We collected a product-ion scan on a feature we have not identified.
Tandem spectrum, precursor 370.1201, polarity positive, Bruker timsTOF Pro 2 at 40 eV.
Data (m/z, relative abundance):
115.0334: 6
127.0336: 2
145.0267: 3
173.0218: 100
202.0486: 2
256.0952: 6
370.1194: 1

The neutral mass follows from [M+H]+ as 370.1201 - 1.0073 = 369.1128 Da.
109 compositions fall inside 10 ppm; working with C17H18F3N3OS (+1.5 ppm; RDBE 9).
Fragment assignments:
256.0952 C13H13F3NO+, loss of C4H6N2S
173.0218 C8H4F3O+, loss of C9H15N3S
In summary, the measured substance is Cc1csc(NC2CCN(C(=O)c3cccc(C(F)F)c3F)CC2)n1, of composition C17H18F3N3OS.
